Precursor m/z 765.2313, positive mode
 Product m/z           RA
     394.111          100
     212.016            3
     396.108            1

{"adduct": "[2M+Na]+", "formula": "C17H22FNO5S", "instrument": "Bruker timsTOF Pro 2", "collision_energy": "40 eV", "ccs": "263.2"}
